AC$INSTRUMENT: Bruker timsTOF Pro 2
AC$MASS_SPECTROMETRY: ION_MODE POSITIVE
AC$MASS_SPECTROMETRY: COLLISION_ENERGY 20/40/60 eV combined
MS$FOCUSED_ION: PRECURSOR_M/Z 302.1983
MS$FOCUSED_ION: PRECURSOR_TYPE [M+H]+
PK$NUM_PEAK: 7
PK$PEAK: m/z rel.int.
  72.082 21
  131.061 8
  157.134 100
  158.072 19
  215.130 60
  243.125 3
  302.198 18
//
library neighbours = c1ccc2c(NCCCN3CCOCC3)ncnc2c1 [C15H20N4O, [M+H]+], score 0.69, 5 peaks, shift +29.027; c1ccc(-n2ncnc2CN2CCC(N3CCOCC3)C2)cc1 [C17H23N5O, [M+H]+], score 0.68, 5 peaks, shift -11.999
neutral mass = 301.1903
candidate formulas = C13H24FN5O2 (-1.3 ppm), C8H25ClFN9 (+1.6 ppm), C16H23N5O (+2.5 ppm); 10 CHNOPSFCl formulas within 10 ppm
formula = C16H23N5O
smiles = c1ccccc1-n1ncnc1CN(CC)CC(=O)NC(C)C
